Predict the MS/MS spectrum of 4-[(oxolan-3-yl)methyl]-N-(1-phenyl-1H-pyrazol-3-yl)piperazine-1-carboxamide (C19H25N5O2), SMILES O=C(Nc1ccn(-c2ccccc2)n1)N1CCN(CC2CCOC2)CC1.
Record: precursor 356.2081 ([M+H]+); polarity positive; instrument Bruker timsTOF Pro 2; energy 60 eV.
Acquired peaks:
77.039	31
91.055	21
99.092	28
102.035	10
104.050	11
116.050	39
118.065	37
119.062	23
131.061	27
143.061	61
144.057	12
145.040	14
158.071	22
168.056	9
171.150	15
186.067	100
Collision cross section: 194.4
